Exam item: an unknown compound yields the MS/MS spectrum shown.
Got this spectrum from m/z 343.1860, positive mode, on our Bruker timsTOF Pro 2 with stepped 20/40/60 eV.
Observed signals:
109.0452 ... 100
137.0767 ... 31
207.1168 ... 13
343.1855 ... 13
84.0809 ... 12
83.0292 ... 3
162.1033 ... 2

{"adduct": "[M+H]+", "precursor_ion": "C17H28FN2O2S+", "diagnostic_ions": "109.0452 = fluorobenzyl; 84.0809 = tetrahydropyridinium (piperidine type)", "formula": "C17H27FN2O2S", "rdbe": "5", "groups": "tertiary amine; sulfonamide; benzene ring; piperidine; aryl fluoride", "smiles": "CCC(c1ccc(F)cc1)N1CCC(N(C)S(=O)(=O)CC)CC1", "name": "N-{1-[1-(4-fluorophenyl)propyl]piperidin-4-yl}-N-methylethane-1-sulfonamide"}
